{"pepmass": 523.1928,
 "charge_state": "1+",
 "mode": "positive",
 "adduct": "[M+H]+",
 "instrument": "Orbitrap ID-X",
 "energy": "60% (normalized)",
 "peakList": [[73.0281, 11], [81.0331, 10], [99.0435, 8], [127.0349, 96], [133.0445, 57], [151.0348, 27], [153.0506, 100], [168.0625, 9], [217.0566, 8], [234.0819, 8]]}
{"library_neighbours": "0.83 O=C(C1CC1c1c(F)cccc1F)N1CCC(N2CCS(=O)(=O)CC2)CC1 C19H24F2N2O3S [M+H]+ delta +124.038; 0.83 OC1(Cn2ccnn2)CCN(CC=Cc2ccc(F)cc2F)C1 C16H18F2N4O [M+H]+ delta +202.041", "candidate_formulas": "C20H27ClN10O5 (+0.2 ppm), C23H28F2N6O4S (-1.1 ppm), C28H28ClF5N2 (-1.1 ppm), C12H29F6N10O2PS (+3.4 ppm); 224 CHNOPSFCl formulas within 5 ppm", "formula": "C23H28F2N6O4S", "fragments": "153.0506 C9H7F2+, 151.0348 C9H5F2+, 133.0445 C9H6F+, 127.0349 C7H5F2+, 73.0281 C3H5O2+", "rdbe": "12", "class": "Organoheterocyclic compounds / Triazolopyrimidines", "smiles": "CCCSc1nc(NC2CC2c2ccc(F)c(F)c2)c2nnn(C3CC(OCCO)C(O)C3O)c2n1", "name": "Ticagrelor"}
